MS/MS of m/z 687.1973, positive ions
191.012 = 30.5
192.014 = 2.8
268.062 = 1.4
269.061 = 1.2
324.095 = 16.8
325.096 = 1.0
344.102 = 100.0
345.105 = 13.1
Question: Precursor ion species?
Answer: [2M+H]+
Question: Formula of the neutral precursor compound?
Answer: C15H13F4N3O2
Question: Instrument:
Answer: Bruker timsTOF Pro 2
Question: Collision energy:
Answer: stepped 20/40/60 eV
Question: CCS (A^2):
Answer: 238.2
